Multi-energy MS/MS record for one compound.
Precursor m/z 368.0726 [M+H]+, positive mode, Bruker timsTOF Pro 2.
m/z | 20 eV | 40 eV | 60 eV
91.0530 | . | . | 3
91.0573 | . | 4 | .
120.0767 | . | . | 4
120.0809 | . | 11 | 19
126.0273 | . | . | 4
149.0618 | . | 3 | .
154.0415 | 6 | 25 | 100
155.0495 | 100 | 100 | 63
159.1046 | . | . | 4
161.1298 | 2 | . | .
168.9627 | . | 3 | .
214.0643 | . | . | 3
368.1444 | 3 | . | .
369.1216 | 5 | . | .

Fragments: 154.0415 C8H9ClN+, 120.0809 C8H10N+
Formula: C17H18ClNO4S
Smiles: c1ccc(S(=O)(=O)N(C)c2ccc(C)c(Cl)c2)cc1CC(=O)OC
